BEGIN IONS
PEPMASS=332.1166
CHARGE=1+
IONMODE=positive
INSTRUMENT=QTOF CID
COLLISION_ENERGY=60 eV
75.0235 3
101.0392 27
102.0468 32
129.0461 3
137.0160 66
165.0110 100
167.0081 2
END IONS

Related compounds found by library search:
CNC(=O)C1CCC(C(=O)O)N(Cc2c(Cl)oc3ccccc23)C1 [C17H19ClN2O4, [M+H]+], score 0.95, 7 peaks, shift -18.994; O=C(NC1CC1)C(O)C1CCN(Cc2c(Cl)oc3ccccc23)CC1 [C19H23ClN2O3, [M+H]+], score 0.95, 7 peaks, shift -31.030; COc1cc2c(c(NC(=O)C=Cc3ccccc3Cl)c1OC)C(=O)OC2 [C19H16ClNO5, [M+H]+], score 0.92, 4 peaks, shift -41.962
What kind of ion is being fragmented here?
[M+H]+
Candidate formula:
C17H18ClN3O2
Q: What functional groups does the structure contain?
methoxy; tertiary amine; benzene ring; pyrrolidine; furan; imidazole; aryl chloride
What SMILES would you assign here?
c12ccccc1oc(Cl)c2CN1CC(OC)CC1c1ncc[nH]1
